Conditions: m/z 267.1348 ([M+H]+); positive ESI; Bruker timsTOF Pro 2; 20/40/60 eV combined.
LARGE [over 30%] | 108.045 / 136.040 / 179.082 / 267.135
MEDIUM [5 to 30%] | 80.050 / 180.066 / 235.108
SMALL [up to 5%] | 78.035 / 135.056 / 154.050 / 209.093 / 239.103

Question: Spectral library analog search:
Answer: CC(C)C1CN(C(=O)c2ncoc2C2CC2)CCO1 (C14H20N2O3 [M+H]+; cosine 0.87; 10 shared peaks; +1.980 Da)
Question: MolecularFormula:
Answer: C13H18N2O4
Question: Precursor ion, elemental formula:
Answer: C13H19N2O4+
Question: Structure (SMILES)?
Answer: COCC1CN(C(=O)c2ncoc2C2CC2)CCO1
